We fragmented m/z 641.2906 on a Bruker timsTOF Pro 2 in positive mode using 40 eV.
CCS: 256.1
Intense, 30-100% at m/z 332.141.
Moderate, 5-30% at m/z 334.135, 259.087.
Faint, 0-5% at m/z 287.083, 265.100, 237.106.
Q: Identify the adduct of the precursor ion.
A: [2M+Na]+
Q: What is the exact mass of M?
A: 309.1511
Q: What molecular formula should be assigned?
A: C15H23N3O2S
Q: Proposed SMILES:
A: O=C(N(C)C)C1(NC(=O)c2nc(C)sc2C)CCCCC1
Q: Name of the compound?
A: N-[1-(dimethylcarbamoyl)cyclohexyl]-2,5-dimethyl-1,3-thiazole-4-carboxamide
